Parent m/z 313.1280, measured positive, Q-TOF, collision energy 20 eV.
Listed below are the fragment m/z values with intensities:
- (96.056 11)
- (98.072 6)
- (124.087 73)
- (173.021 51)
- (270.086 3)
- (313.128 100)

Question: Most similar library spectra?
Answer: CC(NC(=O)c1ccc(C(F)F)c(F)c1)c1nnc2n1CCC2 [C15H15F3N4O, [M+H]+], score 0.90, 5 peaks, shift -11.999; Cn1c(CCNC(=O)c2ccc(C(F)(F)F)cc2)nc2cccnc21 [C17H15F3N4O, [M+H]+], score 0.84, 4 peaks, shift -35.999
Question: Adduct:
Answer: [M+H]+
Question: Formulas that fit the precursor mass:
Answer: C9H13FN10O2 (+0.1 ppm), C14H15F3N4O (+3.0 ppm), C9H16N10OS (-7.1 ppm), C11H24N2O4S2 (+9.5 ppm); 41 CHNOPSFCl formulas within 10 ppm
Question: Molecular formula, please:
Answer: C14H15F3N4O
Question: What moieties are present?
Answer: amide, benzene ring, aryl fluoride
Question: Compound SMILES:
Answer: CCn1ncnc1C(C)NC(=O)c1ccc(F)c(C(F)F)c1
